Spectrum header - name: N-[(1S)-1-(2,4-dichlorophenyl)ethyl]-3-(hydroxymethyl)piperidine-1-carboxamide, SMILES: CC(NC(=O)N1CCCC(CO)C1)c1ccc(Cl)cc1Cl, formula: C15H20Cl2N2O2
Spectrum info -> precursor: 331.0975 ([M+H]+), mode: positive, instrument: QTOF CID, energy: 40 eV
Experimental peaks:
{79.0552, 2%}(C6H7+) {81.0705, 3%}(C6H9+)
{88.0401, 4%} {98.0972, 53%}(C6H12N+)
{101.0396, 4%}(C8H5+) {102.0467, 9%}(C8H6+)
{116.1077, 98%}(C6H14NO+) {137.0162, 41%}(C8H6Cl+)
{142.0871, 5%}(C7H12NO2+) {172.9925, 100%}(C8H7Cl2+)
CCS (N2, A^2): 174.2
